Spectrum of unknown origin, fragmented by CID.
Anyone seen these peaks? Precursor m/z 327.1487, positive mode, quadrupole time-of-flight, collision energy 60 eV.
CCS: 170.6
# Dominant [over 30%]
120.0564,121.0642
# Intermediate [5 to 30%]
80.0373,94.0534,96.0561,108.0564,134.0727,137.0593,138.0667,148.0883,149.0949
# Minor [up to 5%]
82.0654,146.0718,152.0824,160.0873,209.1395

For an [M+H]+ ion, the uncharged species has mass 327.1487 - 1.0073 = 326.1414 Da.
We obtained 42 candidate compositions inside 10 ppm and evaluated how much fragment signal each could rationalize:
C12H16F2N8O -0.3 ppm, 100%
C14H22N4O3S +0.5 ppm, 100%
C14H20ClFN6 -2.4 ppm, 100%
Peak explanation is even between C14H22N4O3S and C12H16F2N8O. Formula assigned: C14H22N4O3S (+0.5 ppm, RDBE 6).
Annotated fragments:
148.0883 C8H10N3+, loss of C6H13NO3S
138.0667 C6H8N3O+, loss of C8H15NO2S
134.0727 C7H8N3+, loss of C7H15NO3S
120.0564 C6H6N3+, loss of C8H17NO3S
108.0564 C5H6N3+, loss of C9H17NO3S
96.0561 C4H6N3+, loss of C10H17NO3S
80.0373 C4H4N2+, loss of C10H19N2O3S
Suggested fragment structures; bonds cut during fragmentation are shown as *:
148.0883 *C1CC(*)N(c2ccncn2)C1
108.0564 *CN(*)c1ccncn1
96.0561 *N(*)c1ccncn1
80.0373 *c1ccncn1
On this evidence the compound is 1-cyclopropyl-N-{[(2R,4R)-4-methoxy-1-(pyrimidin-4-yl)pyrrolidin-2-yl]methyl}methanesulfonamide (C14H22N4O3S), SMILES COC1CC(CNS(=O)(=O)CC2CC2)N(c2ccncn2)C1.
